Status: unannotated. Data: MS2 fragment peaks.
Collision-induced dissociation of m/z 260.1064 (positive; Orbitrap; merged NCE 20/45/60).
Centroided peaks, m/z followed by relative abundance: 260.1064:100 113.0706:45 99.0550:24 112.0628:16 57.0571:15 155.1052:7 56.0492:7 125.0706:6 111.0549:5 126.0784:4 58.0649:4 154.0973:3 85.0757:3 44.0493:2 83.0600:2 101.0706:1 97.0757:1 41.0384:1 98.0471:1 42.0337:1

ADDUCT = [M+H]+
FORMULA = C10H17N3O3S
SMILES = CN1CC2CN(S(=O)(=O)C3CC3)CCN2C1=O
